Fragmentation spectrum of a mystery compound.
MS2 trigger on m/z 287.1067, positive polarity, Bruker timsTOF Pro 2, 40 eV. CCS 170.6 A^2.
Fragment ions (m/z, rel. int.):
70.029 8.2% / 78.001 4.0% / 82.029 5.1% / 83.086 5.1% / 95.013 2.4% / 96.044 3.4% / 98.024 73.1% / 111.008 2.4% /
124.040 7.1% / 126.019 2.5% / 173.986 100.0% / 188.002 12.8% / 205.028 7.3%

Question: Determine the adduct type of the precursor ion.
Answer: [M+H]+
Question: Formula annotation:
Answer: C12H18N2O4S
Question: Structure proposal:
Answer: CNS(=O)(=O)c1ccc(C(=O)NCC2(C)CCC2)o1
Question: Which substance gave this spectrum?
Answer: N-[(1-methylcyclobutyl)methyl]-5-(methylsulfamoyl)furan-2-carboxamide
